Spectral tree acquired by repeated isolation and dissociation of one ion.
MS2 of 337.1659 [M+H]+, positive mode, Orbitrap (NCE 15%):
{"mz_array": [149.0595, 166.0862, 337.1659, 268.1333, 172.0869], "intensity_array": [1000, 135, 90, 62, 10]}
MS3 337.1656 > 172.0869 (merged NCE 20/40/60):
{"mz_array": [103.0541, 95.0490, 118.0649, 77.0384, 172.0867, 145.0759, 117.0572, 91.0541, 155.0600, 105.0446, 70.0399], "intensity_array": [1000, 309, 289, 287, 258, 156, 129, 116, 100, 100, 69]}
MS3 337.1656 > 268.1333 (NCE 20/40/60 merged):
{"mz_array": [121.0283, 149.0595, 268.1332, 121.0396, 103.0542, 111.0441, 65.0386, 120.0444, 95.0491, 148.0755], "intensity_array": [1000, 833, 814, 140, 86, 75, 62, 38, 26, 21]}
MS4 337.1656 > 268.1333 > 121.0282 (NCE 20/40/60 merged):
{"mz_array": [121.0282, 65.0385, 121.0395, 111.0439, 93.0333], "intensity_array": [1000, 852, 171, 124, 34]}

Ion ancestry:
C19H21N4O2+ -(C9H11NO2)-> C10H10N3+
C19H21N4O2+ -(C2H3N3)-> C17H18NO2+ -(C10H13N)-> C7H5O2+
- What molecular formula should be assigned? C19H20N4O2
- Structure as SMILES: CCOc1ccc(C(=O)NC(Cn2nccn2)c2ccccc2)cc1
